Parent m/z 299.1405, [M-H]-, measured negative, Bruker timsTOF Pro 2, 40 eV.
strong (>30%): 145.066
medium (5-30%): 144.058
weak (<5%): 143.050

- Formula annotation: C17H20N2O3
- Best-matching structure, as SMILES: Cc1cc2occ(C(=O)NCC3CCCC(=O)N3)c2cc1C
- Name: 5,6-dimethyl-N-{[(2R)-6-oxopiperidin-2-yl]methyl}-1-benzofuran-3-carboxamide
